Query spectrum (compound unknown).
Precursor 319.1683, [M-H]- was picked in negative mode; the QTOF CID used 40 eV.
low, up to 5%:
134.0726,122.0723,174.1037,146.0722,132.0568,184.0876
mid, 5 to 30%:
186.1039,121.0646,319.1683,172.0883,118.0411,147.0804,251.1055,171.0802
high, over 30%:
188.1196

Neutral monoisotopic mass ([M-H]-): 319.1683 + 1.0073 = 320.1756 Da
Got 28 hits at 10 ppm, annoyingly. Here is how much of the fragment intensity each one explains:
C18H20N6 +2.0 ppm, 100%
C17H25ClN4 -3.7 ppm, 97%
C15H24N6S -8.6 ppm, 97%
Selected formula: C18H20N6 (error +2.0 ppm, RDBE 12).
Main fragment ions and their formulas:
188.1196 C11H14N3-, loss of C7H5N3
186.1039 C11H12N3-, loss of C7H7N3
172.0883 C10H10N3-, loss of C8H9N3
121.0646 C6H7N3-, loss of C12H12N3
118.0411 C6H4N3-, loss of C12H15N3
The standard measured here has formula C18H20N6 and structure n1[nH]c(C2CN(c3cccnc3C#N)CC2C2CC2)nc1C1CC1.
WARNING: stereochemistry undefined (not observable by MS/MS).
